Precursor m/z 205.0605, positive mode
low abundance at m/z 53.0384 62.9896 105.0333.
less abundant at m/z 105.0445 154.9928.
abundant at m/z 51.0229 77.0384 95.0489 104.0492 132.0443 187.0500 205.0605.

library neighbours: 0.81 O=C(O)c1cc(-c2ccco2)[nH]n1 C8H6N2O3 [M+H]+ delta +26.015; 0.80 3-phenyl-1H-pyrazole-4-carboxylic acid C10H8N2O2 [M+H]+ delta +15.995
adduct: [M+H]+
formula: C10H8N2O3
fragments: 187.0500 C10H7N2O2+, 77.0384 C6H5+
diagnostic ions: 77.0384 = phenyl
smiles: C(=O)(O)c1nn(-c2ccccc2)cc1O
instrument: Orbitrap ID-X, MSn scans merged into one pseudo-MS2
collision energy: NCE 20/40/45/60 merged
